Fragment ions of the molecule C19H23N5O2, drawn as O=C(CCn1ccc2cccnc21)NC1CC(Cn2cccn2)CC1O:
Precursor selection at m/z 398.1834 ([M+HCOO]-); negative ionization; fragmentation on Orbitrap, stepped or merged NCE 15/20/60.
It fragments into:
-----
352.1773  1000 (C19H22N5O2-)
117.0453  957 (C7H5N2-)
44.9978  685
234.1241  580 (C12H16N3O2-)
67.0296  53 (C3H3N2-)
-----
